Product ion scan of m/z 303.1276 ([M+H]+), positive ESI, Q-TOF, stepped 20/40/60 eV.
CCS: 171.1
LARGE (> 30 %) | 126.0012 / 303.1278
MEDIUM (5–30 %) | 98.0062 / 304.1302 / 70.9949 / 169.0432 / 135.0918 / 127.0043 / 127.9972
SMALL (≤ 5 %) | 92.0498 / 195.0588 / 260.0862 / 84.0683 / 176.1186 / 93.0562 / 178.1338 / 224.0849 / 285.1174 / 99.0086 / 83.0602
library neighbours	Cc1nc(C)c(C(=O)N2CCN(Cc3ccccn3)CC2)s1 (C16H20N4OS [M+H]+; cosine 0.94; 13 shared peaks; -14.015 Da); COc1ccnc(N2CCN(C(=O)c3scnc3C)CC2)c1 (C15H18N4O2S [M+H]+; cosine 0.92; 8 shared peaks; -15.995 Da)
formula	C15H18N4OS
smiles	Cc1ncsc1C(=O)N1CCN(Cc2ccccn2)CC1
